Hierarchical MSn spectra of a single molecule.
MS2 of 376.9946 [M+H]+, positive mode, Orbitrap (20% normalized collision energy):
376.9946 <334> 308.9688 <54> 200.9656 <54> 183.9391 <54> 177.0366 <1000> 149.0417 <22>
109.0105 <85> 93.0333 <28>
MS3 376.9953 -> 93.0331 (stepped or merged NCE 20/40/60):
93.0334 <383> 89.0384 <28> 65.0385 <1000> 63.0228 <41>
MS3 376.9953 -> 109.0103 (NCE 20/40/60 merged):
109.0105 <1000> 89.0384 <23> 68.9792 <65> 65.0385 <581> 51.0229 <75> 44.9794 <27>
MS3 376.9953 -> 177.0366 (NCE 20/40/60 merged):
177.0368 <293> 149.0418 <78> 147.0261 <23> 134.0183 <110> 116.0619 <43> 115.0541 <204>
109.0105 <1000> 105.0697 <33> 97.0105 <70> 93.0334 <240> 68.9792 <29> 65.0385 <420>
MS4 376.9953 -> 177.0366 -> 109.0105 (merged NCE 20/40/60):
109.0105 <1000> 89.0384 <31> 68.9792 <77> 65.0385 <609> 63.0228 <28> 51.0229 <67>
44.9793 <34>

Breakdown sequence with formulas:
C16H14BrN2O2S+ -(C10H9BrN2OS)-> C6H5O+
C16H14BrN2O2S+ -(C10H9BrN2O2)-> C6H5S+
C16H14BrN2O2S+ -(C6H5BrN2O)-> C10H9OS+ -(C4H4O)-> C6H5S+
Q: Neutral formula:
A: C16H13BrN2O2S
Q: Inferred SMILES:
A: O=C(NCC(c1ccsc1)c1ccco1)c1cncc(Br)c1
